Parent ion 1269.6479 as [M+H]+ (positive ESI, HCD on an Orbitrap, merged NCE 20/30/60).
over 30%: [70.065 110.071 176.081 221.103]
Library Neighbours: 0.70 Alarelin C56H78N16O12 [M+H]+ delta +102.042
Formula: C59H84N18O14
Smiles: CC(C)CC(NC(=O)C(COC(C)(C)C)NC(=O)C(Cc1ccc(O)cc1)NC(=O)C(CO)NC(=O)C(Cc1c[nH]c2ccccc12)NC(=O)C(Cc1cnc[nH]1)NC(=O)C1CCC(=O)N1)C(=O)NC(CCCN=C(N)N)C(=O)N1CCCC1C(=O)NNC(N)=O
Name: goserelin
